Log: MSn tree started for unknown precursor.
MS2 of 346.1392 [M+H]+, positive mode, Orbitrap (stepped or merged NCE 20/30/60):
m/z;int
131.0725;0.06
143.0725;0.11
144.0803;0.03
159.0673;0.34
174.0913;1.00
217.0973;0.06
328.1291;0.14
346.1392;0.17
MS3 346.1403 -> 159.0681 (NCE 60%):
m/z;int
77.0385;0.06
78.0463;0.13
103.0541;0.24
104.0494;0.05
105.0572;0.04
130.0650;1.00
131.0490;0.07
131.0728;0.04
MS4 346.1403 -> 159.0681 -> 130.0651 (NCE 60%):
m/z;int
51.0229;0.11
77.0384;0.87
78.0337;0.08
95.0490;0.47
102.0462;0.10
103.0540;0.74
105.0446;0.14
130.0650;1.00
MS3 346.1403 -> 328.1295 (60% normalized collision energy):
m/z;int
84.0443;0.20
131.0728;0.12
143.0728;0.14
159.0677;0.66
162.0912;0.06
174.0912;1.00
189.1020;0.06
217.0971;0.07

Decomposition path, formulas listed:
C17H20N3O5+ -(C7H11N2O4)-> C10H9NO+ -(CHO)-> C9H8N+
C17H20N3O5+ -(H2O)-> C17H18N3O4+
Suggest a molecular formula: C17H19N3O5
Assign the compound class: Organoheterocyclic compounds / Azolidines
Elucidated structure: COc1ccc2[nH]cc(CCN3C(=O)NC(CCC(=O)O)C3=O)c2c1
